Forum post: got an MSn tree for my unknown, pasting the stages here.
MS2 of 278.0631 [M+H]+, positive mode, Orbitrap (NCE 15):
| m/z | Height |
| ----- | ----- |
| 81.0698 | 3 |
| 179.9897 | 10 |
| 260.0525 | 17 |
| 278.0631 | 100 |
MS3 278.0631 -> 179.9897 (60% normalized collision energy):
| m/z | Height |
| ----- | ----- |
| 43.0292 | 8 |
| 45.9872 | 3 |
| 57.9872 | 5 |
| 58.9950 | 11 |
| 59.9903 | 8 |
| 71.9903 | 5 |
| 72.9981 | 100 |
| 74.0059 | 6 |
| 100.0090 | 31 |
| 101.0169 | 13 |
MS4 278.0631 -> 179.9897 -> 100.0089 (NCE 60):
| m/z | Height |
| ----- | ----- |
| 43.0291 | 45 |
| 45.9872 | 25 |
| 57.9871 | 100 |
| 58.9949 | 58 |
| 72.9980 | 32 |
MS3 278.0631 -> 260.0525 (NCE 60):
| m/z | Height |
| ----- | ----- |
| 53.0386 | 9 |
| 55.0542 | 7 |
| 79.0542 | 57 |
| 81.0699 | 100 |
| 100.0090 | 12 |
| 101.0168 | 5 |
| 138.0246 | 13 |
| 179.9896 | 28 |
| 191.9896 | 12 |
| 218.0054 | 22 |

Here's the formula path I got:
C9H16N3O3S2+ -(C6H10O)-> C3H6N3O2S2+ -(H2NO2S)-> C3H4N2S+
C9H16N3O3S2+ -(H2O)-> C9H14N3O2S2+
Q: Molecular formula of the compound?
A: C9H15N3O3S2
Q: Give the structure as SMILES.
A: NS(=O)(=O)c1cnc(NC2CCCC(O)C2)s1
